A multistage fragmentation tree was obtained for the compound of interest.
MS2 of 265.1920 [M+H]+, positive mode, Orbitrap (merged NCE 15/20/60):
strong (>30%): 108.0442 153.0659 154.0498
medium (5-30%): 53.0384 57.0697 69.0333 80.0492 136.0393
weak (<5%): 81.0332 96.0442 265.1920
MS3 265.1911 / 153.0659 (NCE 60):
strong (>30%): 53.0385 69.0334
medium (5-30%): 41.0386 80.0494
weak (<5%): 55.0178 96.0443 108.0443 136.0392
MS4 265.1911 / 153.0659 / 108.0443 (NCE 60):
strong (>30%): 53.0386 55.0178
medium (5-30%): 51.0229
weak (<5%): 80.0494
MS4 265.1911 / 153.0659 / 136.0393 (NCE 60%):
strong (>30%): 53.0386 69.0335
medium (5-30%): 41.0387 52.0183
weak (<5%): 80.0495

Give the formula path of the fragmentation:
C15H25N2O2+, minus C8H16 gives C7H9N2O2+, minus CH3NO gives C6H6NO+
C15H25N2O2+, minus C8H16 gives C7H9N2O2+, minus H3N gives C7H6NO2+
1. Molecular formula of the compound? C15H24N2O2
2. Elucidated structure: CC(C)(C)CC(C)(C)NC(=O)c1ncoc1C1CC1
